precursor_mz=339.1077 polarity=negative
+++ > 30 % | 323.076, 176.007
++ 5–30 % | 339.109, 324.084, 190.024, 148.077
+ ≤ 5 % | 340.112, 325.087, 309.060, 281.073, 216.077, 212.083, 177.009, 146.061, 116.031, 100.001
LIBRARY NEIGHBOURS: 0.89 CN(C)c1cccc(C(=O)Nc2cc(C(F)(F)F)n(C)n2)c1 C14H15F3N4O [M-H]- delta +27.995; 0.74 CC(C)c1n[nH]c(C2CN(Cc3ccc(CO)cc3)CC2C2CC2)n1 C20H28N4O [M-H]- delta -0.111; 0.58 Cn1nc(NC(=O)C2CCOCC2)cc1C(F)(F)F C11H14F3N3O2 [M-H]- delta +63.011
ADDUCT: [M-H]-
CANDIDATE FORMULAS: C15H15F3N4O2 (+0.8 ppm), C12H19ClF6N2 (+2.6 ppm), C12H21F5O3S (+5.4 ppm), C11H20N2O10 (+9.4 ppm), C13H17FN6O2S (+9.4 ppm); 77 CHNOPSFCl formulas within 10 ppm
FORMULA: C15H15F3N4O2
SMILES: CC(=O)NCc1ccc(C(=O)Nc2cc(C(F)(F)F)n(C)n2)cc1
INSTRUMENT: Bruker timsTOF Pro 2
COLLISION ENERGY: 40 eV
CCS: 185.8
